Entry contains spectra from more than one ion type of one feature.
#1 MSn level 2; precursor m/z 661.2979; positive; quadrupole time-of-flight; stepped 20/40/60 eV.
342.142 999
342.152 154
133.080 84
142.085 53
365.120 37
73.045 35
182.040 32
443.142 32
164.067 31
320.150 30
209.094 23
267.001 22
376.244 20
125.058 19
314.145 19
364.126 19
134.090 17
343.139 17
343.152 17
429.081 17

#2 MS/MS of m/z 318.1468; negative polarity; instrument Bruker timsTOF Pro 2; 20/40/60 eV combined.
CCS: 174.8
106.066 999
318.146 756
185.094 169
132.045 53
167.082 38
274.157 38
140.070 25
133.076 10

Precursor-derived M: 319.1543 from 661.2979 as [2M+Na]+, 319.1541 from 318.1468 as [M-H]-.
- Formula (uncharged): C16H21N3O4
- For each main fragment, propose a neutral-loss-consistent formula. from the [2M+Na]+ precursor, 342.142 C16H21N3NaO4+
- SMILES: Cc1ccncc1CC(=O)NC1CCCCN(CC(=O)O)C1=O
